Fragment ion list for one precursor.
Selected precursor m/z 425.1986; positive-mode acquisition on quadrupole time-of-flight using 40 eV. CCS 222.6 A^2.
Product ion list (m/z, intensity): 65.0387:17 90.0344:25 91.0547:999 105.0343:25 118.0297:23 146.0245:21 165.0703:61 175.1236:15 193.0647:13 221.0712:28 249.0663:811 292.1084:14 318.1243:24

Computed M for [M+H]+: 425.1986 - 1.0073 = 424.1913
141 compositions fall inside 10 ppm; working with C26H24N4O2 (+3.3 ppm; RDBE 17).
Fragment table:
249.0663 C15H9N2O2+, loss of C11H16N2
91.0547 C7H7+, loss of C19H18N4O2; benzyl/tropylium
Q: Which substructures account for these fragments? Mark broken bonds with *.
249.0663 *C(=O)c1ccc(-c2nnc(-c3ccccc3)o2)cc1
91.0547 *Cc1ccccc1
The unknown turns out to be 1-benzyl-4-[4-(5-phenyl-1,3,4-oxadiazol-2-yl)benzoyl]piperazine; its formula is C26H24N4O2 and its SMILES is O=C(c1ccc(-c2nnc(-c3ccccc3)o2)cc1)N1CCN(Cc2ccccc2)CC1.
